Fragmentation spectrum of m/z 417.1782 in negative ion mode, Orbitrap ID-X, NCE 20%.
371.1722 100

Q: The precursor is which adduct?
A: [M+HCOO]-
Q: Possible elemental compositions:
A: C19H24N4O4 (+0.6 ppm), C17H26F2N4OS (+1.2 ppm), C19H32O3S2 (+1.9 ppm), C15H31F2N2O2PS (-3.2 ppm); 37 CHNOPSFCl formulas within 5 ppm
Q: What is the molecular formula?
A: C19H24N4O4
Q: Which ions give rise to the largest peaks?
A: 371.1722 C19H23N4O4-
Q: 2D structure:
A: CC(C)C(NC(=O)c1ccccc1)C(=O)NCc1cc(=O)n(C)c(=O)n1C
